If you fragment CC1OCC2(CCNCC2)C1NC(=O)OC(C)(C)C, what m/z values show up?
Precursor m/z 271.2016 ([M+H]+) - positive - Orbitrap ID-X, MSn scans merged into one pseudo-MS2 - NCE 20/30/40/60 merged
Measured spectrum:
m/z 215.1391 [100](C10H19N2O3+)  171.1492 [36](C9H19N2O+)  124.1120 [12](C8H14N+)  154.1225 [9](C9H16NO+)  96.0807 [9](C6H10N+)  271.2017 [9](C14H27N2O3+)  74.0600 [5](C3H8NO+)  56.0494 [5](C3H6N+)  82.0650 [4](C5H8N+)  43.0179 [3](C2H3O+)  136.1121 [3](C9H14N+)  197.1285 [3](C10H17N2O2+)  67.0542 [3](C5H7+)  79.0542 [3](C6H7+)  44.0495 [2](C2H6N+)  42.0338 [2](C2H4N+)
